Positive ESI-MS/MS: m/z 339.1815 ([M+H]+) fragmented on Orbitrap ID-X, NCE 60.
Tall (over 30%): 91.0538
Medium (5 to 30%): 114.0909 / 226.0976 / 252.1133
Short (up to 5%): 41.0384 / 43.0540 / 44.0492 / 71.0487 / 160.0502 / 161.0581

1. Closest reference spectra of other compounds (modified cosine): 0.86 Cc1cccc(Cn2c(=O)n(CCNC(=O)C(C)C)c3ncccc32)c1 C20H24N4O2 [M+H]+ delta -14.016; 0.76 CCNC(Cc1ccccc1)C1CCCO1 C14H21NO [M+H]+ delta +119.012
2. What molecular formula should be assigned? C19H22N4O2
3. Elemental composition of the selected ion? C19H23N4O2+
4. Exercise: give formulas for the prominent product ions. 252.1133 C15H14N3O+, 114.0909 C6H12NO+, 91.0538 C7H7+
5. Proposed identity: N-(2-{1-BENZYL-2-OXO-1H,2H,3H-IMIDAZO[4,5-B]PYRIDIN-3-YL}ETHYL)BUTANAMIDE
6. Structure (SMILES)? CCCC(=O)NCCn1c(=O)n(Cc2ccccc2)c2cccnc21
